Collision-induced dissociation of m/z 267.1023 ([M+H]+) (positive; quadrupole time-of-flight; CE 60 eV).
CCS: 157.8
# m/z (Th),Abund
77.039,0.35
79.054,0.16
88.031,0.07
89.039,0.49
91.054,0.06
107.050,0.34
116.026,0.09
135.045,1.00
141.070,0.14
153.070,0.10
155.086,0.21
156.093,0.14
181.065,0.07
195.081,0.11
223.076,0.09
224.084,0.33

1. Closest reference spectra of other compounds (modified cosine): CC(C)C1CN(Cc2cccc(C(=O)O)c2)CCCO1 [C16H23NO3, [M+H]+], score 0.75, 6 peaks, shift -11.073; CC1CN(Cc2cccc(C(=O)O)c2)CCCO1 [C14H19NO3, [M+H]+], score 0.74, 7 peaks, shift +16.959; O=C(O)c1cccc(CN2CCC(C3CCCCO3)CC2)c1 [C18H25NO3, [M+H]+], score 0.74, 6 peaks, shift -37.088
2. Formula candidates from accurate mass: C17H14O3 (+2.7 ppm), C15H11FN4 (-6.6 ppm), C9H19ClN4OS (-6.7 ppm), C14H18O3S (-9.9 ppm); 25 CHNOPSFCl formulas within 10 ppm
3. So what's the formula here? C17H14O3
4. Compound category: Phenylpropanoids and polyketides > Flavonoids
5. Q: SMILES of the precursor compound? c1cc2oc(-c3ccc(OC)cc3)cc(=O)c2cc1C
